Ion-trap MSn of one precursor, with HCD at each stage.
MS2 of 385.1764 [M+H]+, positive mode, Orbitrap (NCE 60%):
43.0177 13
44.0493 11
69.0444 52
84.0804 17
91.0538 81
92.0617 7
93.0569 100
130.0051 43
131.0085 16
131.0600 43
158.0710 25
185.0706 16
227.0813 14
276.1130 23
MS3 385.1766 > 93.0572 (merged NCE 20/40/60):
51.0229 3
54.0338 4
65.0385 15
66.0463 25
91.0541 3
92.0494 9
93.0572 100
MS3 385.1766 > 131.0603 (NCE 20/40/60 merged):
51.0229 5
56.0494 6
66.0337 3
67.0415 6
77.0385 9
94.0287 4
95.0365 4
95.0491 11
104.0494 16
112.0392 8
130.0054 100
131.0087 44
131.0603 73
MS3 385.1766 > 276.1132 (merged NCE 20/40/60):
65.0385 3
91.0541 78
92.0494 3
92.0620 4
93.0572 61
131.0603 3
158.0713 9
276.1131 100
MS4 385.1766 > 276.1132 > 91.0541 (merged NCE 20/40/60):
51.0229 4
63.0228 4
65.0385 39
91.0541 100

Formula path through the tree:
C22H21N6O+ -(C16H14N5O)-> C6H7N+
C22H21N6O+ -(C14H14N4O)-> C8H7N2+
Q: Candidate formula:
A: C22H20N6O
Q: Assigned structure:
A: Cc1nc(Nc2ccc(NC(=O)Cc3ccccc3)cc2)cc(-n2ccnc2)n1
